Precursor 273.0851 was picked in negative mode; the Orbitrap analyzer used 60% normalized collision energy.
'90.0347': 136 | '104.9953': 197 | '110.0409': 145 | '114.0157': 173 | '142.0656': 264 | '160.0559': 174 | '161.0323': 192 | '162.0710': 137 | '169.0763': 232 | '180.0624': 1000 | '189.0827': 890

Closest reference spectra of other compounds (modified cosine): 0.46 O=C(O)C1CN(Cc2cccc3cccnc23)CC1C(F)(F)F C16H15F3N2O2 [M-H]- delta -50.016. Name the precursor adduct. [M-H]-. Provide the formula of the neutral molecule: C12H13F3N2O2. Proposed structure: O=C(O)C1CCN(c2ccc(C(F)(F)F)cn2)CC1.
